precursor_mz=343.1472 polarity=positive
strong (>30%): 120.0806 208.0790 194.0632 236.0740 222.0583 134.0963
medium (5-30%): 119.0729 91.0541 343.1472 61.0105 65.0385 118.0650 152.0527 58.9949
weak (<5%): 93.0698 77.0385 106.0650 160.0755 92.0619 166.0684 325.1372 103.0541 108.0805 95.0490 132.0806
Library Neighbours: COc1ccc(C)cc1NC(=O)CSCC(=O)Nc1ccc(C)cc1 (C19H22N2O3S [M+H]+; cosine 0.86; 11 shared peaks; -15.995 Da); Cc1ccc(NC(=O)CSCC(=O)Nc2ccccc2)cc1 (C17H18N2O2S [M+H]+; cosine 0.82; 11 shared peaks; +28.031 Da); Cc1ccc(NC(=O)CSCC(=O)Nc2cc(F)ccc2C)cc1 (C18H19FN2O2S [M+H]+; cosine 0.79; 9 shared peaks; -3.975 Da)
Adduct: [M+H]+
Candidate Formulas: C19H22N2O2S (-0.8 ppm), C11H26N4O4S2 (+1.1 ppm), C11H24ClFN6OS (-1.6 ppm); 30 CHNOPSFCl formulas within 5 ppm
Formula: C19H22N2O2S
Fragments: 236.0740 C12H14NO2S+; 222.0583 C11H12NO2S+; 208.0790 C11H14NOS+; 194.0632 C10H12NOS+; 134.0963 C9H12N+; 120.0806 C8H10N+; 119.0729 C8H9N+; 91.0541 C7H7+
Diagnostic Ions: 91.0541 = benzyl/tropylium
Groups: amide, thioether, benzene ring
Smiles: N(C(=O)CSCC(=O)Nc1ccc(C)cc1)c1ccccc1CC
Instrument: Orbitrap ID-X, MSn scans merged into one pseudo-MS2
Collision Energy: NCE 15/20/40/60 merged
